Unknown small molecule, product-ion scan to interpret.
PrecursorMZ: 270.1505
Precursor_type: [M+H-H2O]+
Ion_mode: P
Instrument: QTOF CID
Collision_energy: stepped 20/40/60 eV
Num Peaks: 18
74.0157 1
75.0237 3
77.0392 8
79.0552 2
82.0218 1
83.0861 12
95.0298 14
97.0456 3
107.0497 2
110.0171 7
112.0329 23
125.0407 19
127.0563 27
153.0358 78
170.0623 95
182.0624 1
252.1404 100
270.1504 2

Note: [M+H-H2O]+ assumed; M = 270.1505 + 17.0033 = 287.1538 Da.
Accurate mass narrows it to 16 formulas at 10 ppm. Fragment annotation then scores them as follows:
C9H23ClFN5O2 +4.7 ppm, 72%
C8H23FN5O3P +5.3 ppm, 61%
C17H21NO3 +5.7 ppm, 95%
C7H19F2N7O3 +7.1 ppm, 85%
C11H22N5O2P +9.3 ppm, 64%
Fragment-based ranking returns C17H21NO3; error = +5.7 ppm, RDBE = 8.
Working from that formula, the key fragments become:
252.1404 C17H18NO+, loss of water (H2O)
170.0623 C11H8NO+, loss of C6H12O
153.0358 C11H5O+, loss of C6H15NO
127.0563 C10H7+, loss of C7H13NO2
125.0407 C10H5+, loss of C7H15NO2
112.0329 C9H4+, loss of C8H16NO2
77.0392 C6H5+, loss of C11H15NO2; phenyl
Cleavage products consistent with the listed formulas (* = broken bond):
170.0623 *N(*)C(=O)C1(Cc2ccccc2)CC1
77.0392 *c1ccccc1
We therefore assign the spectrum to O=C(O)C1CCCN(C(=O)C2(Cc3ccccc3)CC2)C1, a compound of formula C17H21NO3.
Caveat: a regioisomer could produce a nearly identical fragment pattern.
